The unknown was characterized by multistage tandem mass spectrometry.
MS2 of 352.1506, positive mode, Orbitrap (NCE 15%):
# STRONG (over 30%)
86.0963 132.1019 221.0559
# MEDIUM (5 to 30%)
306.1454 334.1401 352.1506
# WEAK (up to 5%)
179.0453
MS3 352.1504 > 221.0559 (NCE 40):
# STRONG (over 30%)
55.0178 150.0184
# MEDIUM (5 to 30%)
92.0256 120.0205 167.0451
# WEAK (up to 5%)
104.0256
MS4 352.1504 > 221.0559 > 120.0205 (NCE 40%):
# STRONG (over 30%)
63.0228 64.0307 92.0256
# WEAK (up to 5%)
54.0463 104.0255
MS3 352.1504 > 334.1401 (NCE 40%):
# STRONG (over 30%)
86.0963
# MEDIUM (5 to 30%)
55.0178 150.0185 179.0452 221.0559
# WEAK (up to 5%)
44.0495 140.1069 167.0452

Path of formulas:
C16H22N3O6+ -(C6H13NO2)-> C10H9N2O4+ -(C3H5N2O2)-> C7H4O2+
C16H22N3O6+ -(H2O)-> C16H20N3O5+
adduct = [M+H]+
formula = C16H21N3O6
smiles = CC(C)CC(NC(=O)CCNC(=O)c1ccc([N+](=O)[O-])cc1)C(=O)O
